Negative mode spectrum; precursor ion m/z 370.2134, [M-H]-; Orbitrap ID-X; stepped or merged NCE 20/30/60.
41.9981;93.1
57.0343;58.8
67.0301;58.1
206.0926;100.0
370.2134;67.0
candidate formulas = C21H29N3O3 (-0.6 ppm), C13H33N5O5S (+1.2 ppm), C13H31ClFN7O2 (-1.4 ppm), C14H35ClN5O2P (-2.7 ppm), C15H35Cl2N5O (-3.2 ppm); 20 CHNOPSFCl formulas within 5 ppm
formula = C21H29N3O3
precursor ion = C21H28N3O3-
smiles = CC(C)OCc1ccccc1CC(=O)NC1CC(Cn2cccn2)CC1O
